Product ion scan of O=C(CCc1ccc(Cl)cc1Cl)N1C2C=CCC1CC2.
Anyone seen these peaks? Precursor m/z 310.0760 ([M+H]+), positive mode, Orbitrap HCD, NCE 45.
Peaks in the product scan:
Minor (below 5%):
67.0540 [C5H7+],77.0384 [C6H5+],82.0650 [C5H8N+]
Moderate (5-30%):
95.0490 [C6H7O+],158.9762 [C7H5Cl2+],172.9920 [C8H7Cl2+],218.0136 [C9H10Cl2NO+],310.0749 [C16H18Cl2NO+]
Major (above 30% of base peak):
91.0540 [C7H7+],93.0697 [C7H9+],110.0963 [C7H12N+]
